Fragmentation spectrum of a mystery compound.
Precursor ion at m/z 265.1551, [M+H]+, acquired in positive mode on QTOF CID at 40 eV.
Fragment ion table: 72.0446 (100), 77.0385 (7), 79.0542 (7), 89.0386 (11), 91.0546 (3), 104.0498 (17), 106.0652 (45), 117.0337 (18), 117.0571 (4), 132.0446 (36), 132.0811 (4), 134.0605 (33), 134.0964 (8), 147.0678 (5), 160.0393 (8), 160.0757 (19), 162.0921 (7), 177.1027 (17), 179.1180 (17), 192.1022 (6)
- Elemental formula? C14H20N2O3
- Which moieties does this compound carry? amide; methoxy; benzene ring
- SMILES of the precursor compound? COCCC(=O)Nc1ccc(C)c(C(=O)N(C)C)c1
